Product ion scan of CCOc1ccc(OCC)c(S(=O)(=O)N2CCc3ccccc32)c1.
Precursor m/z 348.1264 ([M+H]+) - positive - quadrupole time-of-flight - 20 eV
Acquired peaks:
m/z (Th)	RelativeIntensity
118.066	0.15
119.074	1.00
134.061	0.03
182.028	0.07
348.127	0.07
